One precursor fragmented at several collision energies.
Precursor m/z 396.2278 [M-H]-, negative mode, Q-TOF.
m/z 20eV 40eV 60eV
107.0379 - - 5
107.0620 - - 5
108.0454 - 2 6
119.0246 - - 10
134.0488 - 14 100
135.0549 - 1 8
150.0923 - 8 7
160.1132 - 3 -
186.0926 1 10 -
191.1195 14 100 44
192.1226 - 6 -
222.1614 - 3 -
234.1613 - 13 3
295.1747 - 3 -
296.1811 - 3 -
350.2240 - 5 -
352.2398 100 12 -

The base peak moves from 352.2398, C22H30N3O-, at the lowest energy to 134.0488, C7H6N2O-, at the highest.
1. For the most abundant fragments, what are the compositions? 352.2398 C22H30N3O-; 234.1613 C13H20N3O-; 191.1195 C11H15N2O-; 134.0488 C7H6N2O-
2. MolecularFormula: C23H31N3O3
3. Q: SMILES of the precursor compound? Cc1nn(CC(C)C)c(C)c1CC(=O)N1CCC(C(=O)O)(c2ccccc2)CC1
